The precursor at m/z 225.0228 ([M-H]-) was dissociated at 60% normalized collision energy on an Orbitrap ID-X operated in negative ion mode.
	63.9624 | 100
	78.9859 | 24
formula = C10H10O4S
smiles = C(=O)(O)C1CCS(=O)(=O)c2ccccc21
